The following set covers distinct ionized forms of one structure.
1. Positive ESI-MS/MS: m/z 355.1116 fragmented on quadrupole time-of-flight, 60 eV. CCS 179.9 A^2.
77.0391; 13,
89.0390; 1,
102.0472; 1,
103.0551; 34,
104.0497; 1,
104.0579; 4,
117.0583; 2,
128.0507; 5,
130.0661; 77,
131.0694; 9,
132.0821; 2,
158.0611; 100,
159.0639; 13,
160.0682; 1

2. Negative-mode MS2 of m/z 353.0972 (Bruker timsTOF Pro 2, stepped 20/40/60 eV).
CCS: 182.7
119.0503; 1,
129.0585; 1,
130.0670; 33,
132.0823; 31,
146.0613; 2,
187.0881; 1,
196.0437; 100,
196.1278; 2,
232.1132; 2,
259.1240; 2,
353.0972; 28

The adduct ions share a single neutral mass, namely 354.1043 from 355.1116 as [M+H]+, 354.1045 from 353.0972 as [M-H]-.
1. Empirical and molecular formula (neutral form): C19H18N2O3S
2. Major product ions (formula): from the [M-H]- precursor, 196.0437 C9H10NO2S-, 132.0823 C9H10N-, 130.0670 C9H8N-
3. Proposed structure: Cc1[nH]c2ccccc2c1C(=O)N(C)C1CS(=O)(=O)c2ccccc21
